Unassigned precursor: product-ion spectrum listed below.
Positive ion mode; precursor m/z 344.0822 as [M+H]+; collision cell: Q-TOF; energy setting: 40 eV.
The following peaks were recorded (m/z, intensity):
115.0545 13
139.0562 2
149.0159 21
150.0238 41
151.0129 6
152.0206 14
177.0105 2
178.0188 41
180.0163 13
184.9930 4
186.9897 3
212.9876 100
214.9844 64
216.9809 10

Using [M+H]+, the arithmetic 344.0822 - 1.0073 gives 343.0749 Da for M.
Formula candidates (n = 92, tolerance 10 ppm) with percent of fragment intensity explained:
C16H19Cl2NO3 +2.1 ppm, 66%
C15H19ClNO4P +2.6 ppm, 66%
C9H12F3N5O6 +2.8 ppm, 62%
C14H15ClFN3O4 +4.1 ppm, 66%
Fragment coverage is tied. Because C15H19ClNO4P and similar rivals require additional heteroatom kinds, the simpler C16H19Cl2NO3 is chosen (+2.1 ppm; RDBE 7).
Fragments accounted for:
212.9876 C10H7Cl2O+, loss of C6H13NO2
184.9930 C9H7Cl2+, loss of C7H13NO3
150.0238 C9H7Cl+, loss of C7H13ClNO3
149.0159 C9H6Cl+, loss of C7H14ClNO3
Substructures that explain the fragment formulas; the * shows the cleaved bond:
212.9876 *CC1=Cc2cc(Cl)cc(Cl)c2OC1
Identified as Clc1cc(Cl)cc2c1OCC(CNCC1(O)CCOCC1)=C2 (molecular formula C16H19Cl2NO3).
